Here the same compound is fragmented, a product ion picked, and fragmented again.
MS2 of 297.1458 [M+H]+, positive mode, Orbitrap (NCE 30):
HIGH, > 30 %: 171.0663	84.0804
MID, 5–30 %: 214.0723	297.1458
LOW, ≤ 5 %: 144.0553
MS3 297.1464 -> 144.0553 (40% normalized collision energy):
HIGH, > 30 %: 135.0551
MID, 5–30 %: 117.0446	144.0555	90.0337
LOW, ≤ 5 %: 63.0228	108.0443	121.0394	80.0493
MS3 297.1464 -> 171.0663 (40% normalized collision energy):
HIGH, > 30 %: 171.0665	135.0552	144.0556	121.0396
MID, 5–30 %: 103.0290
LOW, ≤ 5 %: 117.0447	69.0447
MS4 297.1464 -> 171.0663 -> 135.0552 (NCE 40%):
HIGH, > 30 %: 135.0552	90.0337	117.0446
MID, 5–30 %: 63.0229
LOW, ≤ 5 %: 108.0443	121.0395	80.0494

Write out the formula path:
C15H17N6O+ -(C7H11N3O)-> C8H6N3+
C15H17N6O+ -(C6H10N2O)-> C9H7N4+
Question: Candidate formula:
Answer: C15H16N6O
Question: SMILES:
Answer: CN1CCCC1c1nc(-c2ccnc(-n3ccnc3)c2)no1
